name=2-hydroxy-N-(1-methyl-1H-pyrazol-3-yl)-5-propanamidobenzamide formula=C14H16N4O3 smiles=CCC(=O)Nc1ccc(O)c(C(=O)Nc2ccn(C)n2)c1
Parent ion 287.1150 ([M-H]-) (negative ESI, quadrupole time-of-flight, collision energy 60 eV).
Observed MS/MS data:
M, 5-30%: 134.0250 [C7H4NO2-], 108.0206 [C4H2N3O-], 81.0337, 106.0298 [C6H4NO-], 78.0349 [C5H4N-], 118.0290 [C7H4NO-]. S, >30%: 107.0380.
CCS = 174.0
